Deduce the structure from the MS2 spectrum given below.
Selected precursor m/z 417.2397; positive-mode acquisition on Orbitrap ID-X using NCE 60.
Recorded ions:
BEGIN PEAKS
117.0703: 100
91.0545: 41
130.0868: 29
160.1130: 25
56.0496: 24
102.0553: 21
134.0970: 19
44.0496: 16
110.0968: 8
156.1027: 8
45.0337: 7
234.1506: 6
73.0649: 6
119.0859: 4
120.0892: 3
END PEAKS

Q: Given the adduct [M+H]+, what is the neutral mass? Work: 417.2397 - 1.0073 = 416.2324 Da.
A 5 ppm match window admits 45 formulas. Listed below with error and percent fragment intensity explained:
C20H33FN2O6 +0.4 ppm, 99%
C16H32N8O3S +1.5 ppm, 99%
C23H32N2O5 +3.1 ppm, 99%
Candidate C23H32N2O5 preferred (+3.1 ppm, RDBE 9); candidates such as C20H33FN2O6 achieve the same coverage only with more heteroatom kinds.
Subformula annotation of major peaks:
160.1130 C11H14N+, loss of C12H19NO5
134.0970 C9H12N+, loss of C14H21NO5
130.0868 C6H12NO2+, loss of C17H21NO3
117.0703 C9H9+, loss of C14H24N2O5
102.0553 C4H8NO2+, loss of C19H25NO3
91.0545 C7H7+, loss of C16H26N2O5; benzyl/tropylium
56.0496 C3H6N+, loss of C20H27NO5
Chemical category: Amino acids, peptides, and analogues
The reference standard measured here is Ramipril (Altace), C23H32N2O5, c1cccc(CCC(NC(C)C(=O)N2C(C(=O)O)CC3CCCC32)C(=O)OCC)c1.
